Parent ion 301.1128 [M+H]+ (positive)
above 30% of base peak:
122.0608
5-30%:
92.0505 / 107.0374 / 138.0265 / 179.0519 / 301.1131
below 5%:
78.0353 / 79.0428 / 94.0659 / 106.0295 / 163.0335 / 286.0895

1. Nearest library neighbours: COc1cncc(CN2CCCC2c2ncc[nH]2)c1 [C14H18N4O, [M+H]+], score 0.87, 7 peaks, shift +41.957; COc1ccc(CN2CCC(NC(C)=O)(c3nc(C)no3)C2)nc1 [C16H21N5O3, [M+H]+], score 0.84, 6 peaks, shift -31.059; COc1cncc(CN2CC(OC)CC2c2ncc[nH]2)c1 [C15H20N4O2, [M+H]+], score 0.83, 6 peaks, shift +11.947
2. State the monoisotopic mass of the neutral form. 300.1045
3. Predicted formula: C15H16N4OS
4. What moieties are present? methoxy, pyridine, thiophene, pyrimidine
5. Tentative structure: Cc1csc2nc(C)nc(NCc3cncc(OC)c3)c12
6. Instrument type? Bruker timsTOF Pro 2
7. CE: 40 eV
8. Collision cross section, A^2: 173.9
